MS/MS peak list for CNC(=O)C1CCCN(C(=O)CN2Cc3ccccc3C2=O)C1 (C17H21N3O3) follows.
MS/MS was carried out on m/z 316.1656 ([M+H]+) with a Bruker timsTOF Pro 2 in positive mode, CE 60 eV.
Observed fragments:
Dominant (> 30 %):
146.0607	91.0550
Intermediate (5–30 %):
119.0496	118.0658	128.0506
Minor (≤ 5 %):
118.0421	117.0578	84.0814	89.0393	90.0471
